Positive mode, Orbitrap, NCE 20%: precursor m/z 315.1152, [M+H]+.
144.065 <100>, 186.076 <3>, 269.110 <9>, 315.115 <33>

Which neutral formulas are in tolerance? C14H16F2N2O4 (+0.4 ppm), C9H22N4O4S2 (-1.0 ppm), C16H20ClFO3 (-1.8 ppm); 27 CHNOPSFCl formulas within 5 ppm
Which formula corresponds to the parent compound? C14H16F2N2O4
Q: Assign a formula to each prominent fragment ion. 269.110 C13H15F2N2O2+, 144.065 C6H10NO3+
Which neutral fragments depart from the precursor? CH2O2 (formic acid (or H2O + CO)) to 269.110
Translate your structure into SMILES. O=C(CC(C(=O)O)N1CCOCC1)Nc1ccc(F)cc1F
Which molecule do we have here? 4-((2,4-difluorophenyl)amino)-2-morpholino-4-oxobutanoic acid
